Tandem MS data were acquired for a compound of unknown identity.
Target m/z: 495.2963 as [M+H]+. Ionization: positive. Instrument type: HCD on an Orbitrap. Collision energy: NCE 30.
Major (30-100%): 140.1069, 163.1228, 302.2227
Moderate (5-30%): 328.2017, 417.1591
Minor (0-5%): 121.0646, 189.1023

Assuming [M+H]+, what neutral mass results? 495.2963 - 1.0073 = 494.2890 Da.
64 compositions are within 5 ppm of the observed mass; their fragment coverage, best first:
C28H38N4O4 -0.6 ppm, 98%
C23H39ClN8O2 +1.2 ppm, 98%
C22H39N8O3P +1.5 ppm, 98%
C21H38N10O2S -2.0 ppm, 98%
Tie-break: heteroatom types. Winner C28H38N4O4 (-0.6 ppm, RDBE 12); runner-up C23H39ClN8O2 needs more element kinds.
Key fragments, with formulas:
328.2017 C19H26N3O2+, loss of C9H13NO2
302.2227 C18H28N3O+, loss of C10H11NO3
163.1228 C10H15N2+, loss of C18H24N2O4
140.1069 C8H14NO+, loss of C20H25N3O3
Pieces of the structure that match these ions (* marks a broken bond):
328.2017 *C(=O)N1CCC(C(C)C(=O)N2CCN(c3ccccc3)CC2)CC1
302.2227 *N1CCC(C(C)C(=O)N2CCN(c3ccccc3)CC2)CC1
163.1228 *N1CCN(c2ccccc2)CC1
ID: CCOC(=O)c1c(C)[nH]c(C(=O)N2CCC(C(C)C(=O)N3CCN(c4ccccc4)CC3)CC2)c1C  FORMULA: C28H38N4O4
